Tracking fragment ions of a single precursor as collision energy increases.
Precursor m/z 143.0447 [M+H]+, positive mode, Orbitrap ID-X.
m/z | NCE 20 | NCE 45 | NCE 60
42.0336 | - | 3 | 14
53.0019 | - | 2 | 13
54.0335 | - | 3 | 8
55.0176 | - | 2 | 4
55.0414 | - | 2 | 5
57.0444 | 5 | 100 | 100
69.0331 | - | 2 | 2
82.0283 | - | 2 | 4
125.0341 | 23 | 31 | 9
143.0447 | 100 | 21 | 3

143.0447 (C5H7N2O3+) dominates at low energy and 57.0444 (C2H5N2+) at high energy.
1. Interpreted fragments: 125.0341 C5H5N2O2+, 57.0444 C2H5N2+
2. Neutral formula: C5H6N2O3
3. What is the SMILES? Cn1[nH]cc(C(=O)O)c1=O
